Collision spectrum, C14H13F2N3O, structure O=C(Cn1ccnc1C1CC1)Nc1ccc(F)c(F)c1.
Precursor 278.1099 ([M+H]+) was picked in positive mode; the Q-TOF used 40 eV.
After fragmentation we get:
<pre>
m/z: 81.046; Int: 7
m/z: 82.053; Int: 2 (C4H6N2+)
m/z: 95.030; Int: 3 (C6H4F+)
m/z: 106.053; Int: 6 (C6H6N2+)
m/z: 107.061; Int: 33
m/z: 109.077; Int: 100
m/z: 114.028; Int: 6 (C6H4F2+)
m/z: 115.036; Int: 7 (C6H5F2+)
m/z: 119.061; Int: 2 (C7H7N2+)
m/z: 121.077; Int: 25
m/z: 122.041; Int: 3
m/z: 127.036; Int: 6
m/z: 128.032; Int: 9 (C6H4F2N+)
m/z: 142.047; Int: 59 (C7H6F2N+)
m/z: 149.072; Int: 10 (C8H9N2O+)
m/z: 156.026; Int: 2 (C7H4F2NO+)
m/z: 278.111; Int: 8 (C14H14F2N3O+)
</pre>
